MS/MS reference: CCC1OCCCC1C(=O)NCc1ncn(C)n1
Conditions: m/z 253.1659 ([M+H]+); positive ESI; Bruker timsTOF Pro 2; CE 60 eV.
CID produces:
#,MZ,I(rel),annotation
1,69.045,10.8,
2,71.050,6.4,C4H7O+
3,77.039,2.9,C6H5+
4,93.070,3.8,C7H9+
5,95.086,5.2,C7H11+
6,96.056,100.0,C4H6N3+
